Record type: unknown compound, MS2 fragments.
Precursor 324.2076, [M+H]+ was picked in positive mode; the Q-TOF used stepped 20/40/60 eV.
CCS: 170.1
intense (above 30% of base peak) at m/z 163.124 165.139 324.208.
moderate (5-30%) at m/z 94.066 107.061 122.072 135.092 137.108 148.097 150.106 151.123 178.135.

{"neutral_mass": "323.1998", "precursor_ion": "C20H26N3O+", "fragments": "165.139 C10H17N2+; 163.124 C10H15N2+; 135.092 C8H11N2+", "formula": "C20H25N3O", "rdbe": "10", "groups": "secondary amine; aniline nitrogen; benzene ring; pyridine", "smiles": "CCN(CC)c1ccc(CNCC2=Cc3ccccc3OC2)cn1"}
